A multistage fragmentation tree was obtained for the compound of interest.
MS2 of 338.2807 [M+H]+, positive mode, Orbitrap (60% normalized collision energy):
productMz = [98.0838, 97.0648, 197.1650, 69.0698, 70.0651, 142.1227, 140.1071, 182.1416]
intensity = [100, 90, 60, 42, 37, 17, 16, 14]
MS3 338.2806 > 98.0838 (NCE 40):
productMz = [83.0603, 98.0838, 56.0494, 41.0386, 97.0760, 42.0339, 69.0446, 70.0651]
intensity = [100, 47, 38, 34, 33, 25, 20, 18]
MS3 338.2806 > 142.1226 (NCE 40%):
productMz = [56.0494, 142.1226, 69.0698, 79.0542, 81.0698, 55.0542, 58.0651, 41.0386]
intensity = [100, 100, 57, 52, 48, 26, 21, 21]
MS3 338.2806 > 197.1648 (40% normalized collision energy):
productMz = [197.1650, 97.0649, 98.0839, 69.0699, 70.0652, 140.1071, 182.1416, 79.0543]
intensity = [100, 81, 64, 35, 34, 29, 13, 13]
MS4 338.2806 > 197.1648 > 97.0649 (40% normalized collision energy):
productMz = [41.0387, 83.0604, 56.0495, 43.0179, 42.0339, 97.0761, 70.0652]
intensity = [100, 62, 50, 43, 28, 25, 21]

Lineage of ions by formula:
C19H36N3O2+ -(C14H26NO2)-> C5H10N2+
C19H36N3O2+ -(C11H20N2O)-> C8H16NO+
C19H36N3O2+ -(C8H15NO)-> C11H21N2O+ -(C5H12N2)-> C6H9O+
Top-ranked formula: C19H35N3O2. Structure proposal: CC1CCCC(NC(=O)CN2CCN(CCC3CCOC3)CC2)C1.
